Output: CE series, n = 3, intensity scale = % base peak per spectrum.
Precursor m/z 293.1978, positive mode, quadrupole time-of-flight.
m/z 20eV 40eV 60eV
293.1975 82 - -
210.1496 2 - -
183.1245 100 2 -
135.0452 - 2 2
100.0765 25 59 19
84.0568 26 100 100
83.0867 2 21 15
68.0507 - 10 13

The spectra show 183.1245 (C8H15N4O+) as the strongest signal at low energy, with 84.0568 (C3H6N3+) taking its place at high energy.
Question: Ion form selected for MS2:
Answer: [M+H]+
Question: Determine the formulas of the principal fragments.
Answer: 183.1245 C8H15N4O+, 100.0765 C5H10NO+, 84.0568 C3H6N3+, 83.0867 C6H11+, 68.0507 C4H6N+
Question: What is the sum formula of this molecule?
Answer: C15H24N4O2
Question: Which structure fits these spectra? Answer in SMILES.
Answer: COC1CC(c2nncn2C)N(C(=O)C2CCCCC2)C1
